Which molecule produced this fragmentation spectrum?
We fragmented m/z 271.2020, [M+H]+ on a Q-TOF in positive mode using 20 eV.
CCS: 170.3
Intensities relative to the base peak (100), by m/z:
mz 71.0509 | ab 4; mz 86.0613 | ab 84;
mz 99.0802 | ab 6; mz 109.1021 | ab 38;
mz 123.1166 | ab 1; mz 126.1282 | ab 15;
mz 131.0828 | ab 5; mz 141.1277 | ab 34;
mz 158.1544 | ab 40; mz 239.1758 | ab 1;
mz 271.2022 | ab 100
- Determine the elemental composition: C14H26N2O3
- Key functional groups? amide, methoxy, secondary amine, morpholine
- Assigned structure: CCC1(CC)C(NC(=O)C2COCCN2)CC1OC
